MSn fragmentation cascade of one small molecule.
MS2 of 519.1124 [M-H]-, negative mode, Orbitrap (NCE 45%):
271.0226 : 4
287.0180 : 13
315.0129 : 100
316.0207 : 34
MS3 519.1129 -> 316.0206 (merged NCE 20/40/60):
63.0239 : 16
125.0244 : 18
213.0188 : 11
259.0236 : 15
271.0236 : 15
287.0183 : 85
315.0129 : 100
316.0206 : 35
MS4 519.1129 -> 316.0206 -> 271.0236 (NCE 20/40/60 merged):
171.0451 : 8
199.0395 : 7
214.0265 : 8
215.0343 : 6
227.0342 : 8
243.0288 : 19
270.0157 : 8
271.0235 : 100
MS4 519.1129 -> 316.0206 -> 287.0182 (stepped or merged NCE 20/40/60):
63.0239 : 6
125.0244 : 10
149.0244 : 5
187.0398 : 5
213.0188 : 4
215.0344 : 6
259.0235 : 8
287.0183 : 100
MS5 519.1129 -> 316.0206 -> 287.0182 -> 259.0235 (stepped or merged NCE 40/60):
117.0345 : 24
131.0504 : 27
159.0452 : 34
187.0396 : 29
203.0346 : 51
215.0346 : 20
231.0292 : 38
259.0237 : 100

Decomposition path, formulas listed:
C24H23O13- -(C9H15O5)-> C15H8O8- -(CHO2)-> C14H7O6-
C24H23O13- -(C9H15O5)-> C15H8O8- -(CHO)-> C14H7O7- -(CO)-> C13H7O6-
FORMULA: C24H24O13
CLASS: Flavonoids / Flavonoid glycosides
SMILES: COc1c(O)cc(-c2oc3cc(O)cc(O)c3c(=O)c2OC2OC(C)C(OC(C)=O)C(O)C2O)cc1O
REPORTED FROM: Syzygium cumini
